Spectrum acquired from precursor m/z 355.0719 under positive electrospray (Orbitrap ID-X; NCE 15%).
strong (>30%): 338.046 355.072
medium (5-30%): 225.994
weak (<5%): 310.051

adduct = [M+H]+
formula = C15H16Cl2N4O2
smiles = NC(=O)C1(CNc2cnc3cc(Cl)c(Cl)cc3n2)CCOCC1
